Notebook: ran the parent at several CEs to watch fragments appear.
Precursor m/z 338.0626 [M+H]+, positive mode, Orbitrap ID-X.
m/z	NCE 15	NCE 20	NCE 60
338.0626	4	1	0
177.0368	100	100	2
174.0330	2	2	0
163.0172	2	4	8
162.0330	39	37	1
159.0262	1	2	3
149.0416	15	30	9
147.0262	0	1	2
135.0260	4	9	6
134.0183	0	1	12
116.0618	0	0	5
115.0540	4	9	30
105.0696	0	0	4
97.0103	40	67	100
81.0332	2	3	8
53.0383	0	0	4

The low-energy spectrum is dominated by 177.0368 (C10H9OS+), the high-energy spectrum by 97.0103 (C5H5S+).
Q: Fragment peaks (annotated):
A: 177.0368 C10H9OS+; 162.0330 C4H8N3O2S+; 97.0103 C5H5S+
Q: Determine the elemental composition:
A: C14H15N3O3S2
Q: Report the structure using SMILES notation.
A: c1nc(S(=O)(=O)N(Cc2ccoc2)Cc2cccs2)cn1C
